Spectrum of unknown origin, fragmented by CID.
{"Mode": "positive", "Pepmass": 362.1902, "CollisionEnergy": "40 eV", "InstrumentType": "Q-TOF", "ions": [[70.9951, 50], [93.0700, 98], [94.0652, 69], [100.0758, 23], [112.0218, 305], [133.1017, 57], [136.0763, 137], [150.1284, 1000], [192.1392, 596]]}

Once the [M+H]+ adduct is accounted for, M = 362.1902 - 1.0073 = 361.1829 Da.
formula_candidates=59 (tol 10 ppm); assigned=C19H27N3O2S; error=+1.5 ppm; rdbe=8
Candidate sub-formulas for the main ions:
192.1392 C12H18NO+, loss of C7H10N2OS
150.1284 C10H16N+, loss of C9H12N2O2S
136.0763 C8H10NO+, loss of C11H18N2OS
133.1017 C10H13+, loss of C9H15N3O2S
112.0218 C5H6NS+, loss of C14H22N2O2
Pieces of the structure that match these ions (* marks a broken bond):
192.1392 *C12CC3CC(C1)CC(NC(C)=O)(C3)C2
150.1284 *NC12CC3CC(CC(*)(C3)C1)C2
133.1017 *C12CC3CC(C1)CC(*)(C3)C2
112.0218 *Cc1csc(C)n1
Structure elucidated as CC(=O)NC12CC3CC(C1)CC(C(=O)N(C)Cc1csc(C)n1)(C3)C2; its formula is C19H27N3O2S.
